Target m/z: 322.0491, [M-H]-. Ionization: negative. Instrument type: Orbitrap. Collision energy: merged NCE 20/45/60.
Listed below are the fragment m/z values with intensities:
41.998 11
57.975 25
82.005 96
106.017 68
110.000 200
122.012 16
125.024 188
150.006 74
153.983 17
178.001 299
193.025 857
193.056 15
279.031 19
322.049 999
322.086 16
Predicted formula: C13H13N3O5S
What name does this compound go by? 5-methoxy-4-oxo-N-(5-tetrahydro-2-furanyl-1,3,4-thiadiazol-2-yl)-4H-pyran-2-carboxamide
In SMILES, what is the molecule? COc1coc(C(=O)Nc2nnc(C3CCCO3)s2)cc1=O
